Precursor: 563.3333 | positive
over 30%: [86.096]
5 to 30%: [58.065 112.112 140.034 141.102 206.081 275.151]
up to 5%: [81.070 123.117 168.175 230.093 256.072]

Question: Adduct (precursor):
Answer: [M+H]+
Question: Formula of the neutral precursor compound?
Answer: C31H42N6O4
Question: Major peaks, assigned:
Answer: 275.151 C14H19N4O2+; 256.072 C13H10N3O3+; 141.102 C7H13N2O+; 123.117 C9H15+; 112.112 C7H14N+; 86.096 C5H12N+; 81.070 C6H9+; 58.065 C3H8N+
Question: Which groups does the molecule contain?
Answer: amide, tertiary amine, urea, benzene ring, pyridine, piperidine
Question: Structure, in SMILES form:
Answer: CCN1C(C)(C)CC(Oc2ccc(C(=O)Nc3ccc(NC(=O)Nc4cc(C(C)(C)C)on4)cc3)nc2)CC1(C)C
Question: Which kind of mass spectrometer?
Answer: Orbitrap ID-X
Question: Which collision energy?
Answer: NCE 45%
